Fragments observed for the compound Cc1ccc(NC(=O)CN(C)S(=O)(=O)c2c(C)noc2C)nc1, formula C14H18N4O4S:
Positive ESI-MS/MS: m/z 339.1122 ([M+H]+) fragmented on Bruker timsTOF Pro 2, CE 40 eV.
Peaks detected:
tall (>30%): 109.077	117.996	160.007
medium (5-30%): 92.051	121.077	135.056	149.072	203.049
